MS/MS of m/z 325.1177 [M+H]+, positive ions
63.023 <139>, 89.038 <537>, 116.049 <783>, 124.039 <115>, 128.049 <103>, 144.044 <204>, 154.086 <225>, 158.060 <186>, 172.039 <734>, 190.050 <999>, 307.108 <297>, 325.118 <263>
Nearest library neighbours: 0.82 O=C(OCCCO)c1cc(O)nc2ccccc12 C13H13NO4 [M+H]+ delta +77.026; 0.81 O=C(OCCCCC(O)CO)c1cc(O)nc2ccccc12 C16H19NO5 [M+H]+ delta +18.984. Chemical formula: C18H16N2O4. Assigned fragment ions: 307.108 C18H15N2O3+, 172.039 C10H6NO2+, 154.086 C8H12NO2+, 116.049 C8H6N+, 89.038 C7H5+. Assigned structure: N(C(=O)c1c[nH]c2ccccc2c1=O)c1ccc(OC)cc1OC. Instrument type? Orbitrap ID-X, MSn scans merged into one pseudo-MS2. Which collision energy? stepped or merged NCE 20/30/40/60.
